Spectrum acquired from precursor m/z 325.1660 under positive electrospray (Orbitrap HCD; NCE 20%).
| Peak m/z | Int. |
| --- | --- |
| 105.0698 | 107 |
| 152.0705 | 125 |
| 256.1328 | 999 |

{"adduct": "[M+H]+", "neutral_mass": "324.1586", "formula": "C18H20N4O2", "groups": "methoxy; benzene ring", "smiles": "COc1cc(CNn2cnnc2)ccc1OCCc1ccccc1"}
